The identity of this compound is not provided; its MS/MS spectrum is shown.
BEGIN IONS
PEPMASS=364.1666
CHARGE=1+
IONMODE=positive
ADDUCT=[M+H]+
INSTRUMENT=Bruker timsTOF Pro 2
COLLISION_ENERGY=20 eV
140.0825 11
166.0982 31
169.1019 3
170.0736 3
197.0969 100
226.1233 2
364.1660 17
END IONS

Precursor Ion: C21H22N3O3+
Fragments: 197.0969 C14H13O+; 169.1019 C13H13+; 166.0982 C8H12N3O+; 140.0825 C6H10N3O+
Formula: C21H21N3O3
Smiles: CC(Oc1ccc(-c2ccccc2)cc1)C(=O)NCc1nc(C2CC2)no1
